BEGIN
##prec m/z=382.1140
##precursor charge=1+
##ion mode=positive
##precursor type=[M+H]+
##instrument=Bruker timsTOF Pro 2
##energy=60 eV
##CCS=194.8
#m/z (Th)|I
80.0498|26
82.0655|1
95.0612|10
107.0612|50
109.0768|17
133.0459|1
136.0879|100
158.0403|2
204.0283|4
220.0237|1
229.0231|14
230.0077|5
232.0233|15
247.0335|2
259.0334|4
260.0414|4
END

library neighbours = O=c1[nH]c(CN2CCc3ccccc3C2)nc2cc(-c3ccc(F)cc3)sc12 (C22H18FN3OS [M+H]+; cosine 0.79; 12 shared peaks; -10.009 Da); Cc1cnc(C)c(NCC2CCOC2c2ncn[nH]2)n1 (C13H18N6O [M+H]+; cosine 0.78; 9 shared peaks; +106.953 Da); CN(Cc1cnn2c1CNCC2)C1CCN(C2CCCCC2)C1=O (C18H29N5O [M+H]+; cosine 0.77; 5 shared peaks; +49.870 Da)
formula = C19H16FN5OS
precursor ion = C19H17FN5OS+
fragments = 230.0077 C12H5FNOS+, 229.0231 C12H6FN2S+, 80.0498 C5H6N+
rdbe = 14
groups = tertiary amine, benzene ring, thiophene, pyrazole, pyrimidine, aryl fluoride
smiles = O=c1[nH]c(CN2CCc3cn[nH]c3C2)nc2cc(-c3ccc(F)cc3)sc12
